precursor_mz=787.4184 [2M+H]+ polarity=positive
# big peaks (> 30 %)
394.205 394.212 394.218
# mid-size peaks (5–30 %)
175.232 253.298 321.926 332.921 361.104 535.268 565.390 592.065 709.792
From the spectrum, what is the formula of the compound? C23H27N3O3. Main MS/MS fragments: 394.212 C23H28N3O3+. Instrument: Bruker timsTOF Pro 2. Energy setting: 60 eV. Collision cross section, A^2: 269.1.
